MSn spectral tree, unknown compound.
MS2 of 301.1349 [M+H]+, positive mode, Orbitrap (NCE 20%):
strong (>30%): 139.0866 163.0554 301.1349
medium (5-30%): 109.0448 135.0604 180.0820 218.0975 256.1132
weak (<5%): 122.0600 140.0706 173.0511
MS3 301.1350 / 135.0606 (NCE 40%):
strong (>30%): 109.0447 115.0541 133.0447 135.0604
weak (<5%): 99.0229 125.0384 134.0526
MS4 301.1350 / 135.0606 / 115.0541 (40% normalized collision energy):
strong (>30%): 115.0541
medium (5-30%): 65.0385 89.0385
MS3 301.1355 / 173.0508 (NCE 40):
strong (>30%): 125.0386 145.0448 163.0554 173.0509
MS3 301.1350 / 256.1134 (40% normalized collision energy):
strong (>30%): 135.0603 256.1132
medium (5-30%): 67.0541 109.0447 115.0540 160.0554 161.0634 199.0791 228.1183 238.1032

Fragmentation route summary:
C17H18FN2O2+, minus C8H10N2O2 gives C9H8F+, minus FH gives C9H7+
C17H18FN2O2+, minus CH3NO gives C16H15FNO+
FORMULA	C17H17FN2O2
SMILES	C1C(C(=O)Nc2noc3c2CCCC3)C1c1ccc(F)cc1
NAME	2-(4-fluorophenyl)-N-(4,5,6,7-tetrahydro-1,2-benzoxazol-3-yl)cyclopropane-1-carboxamide
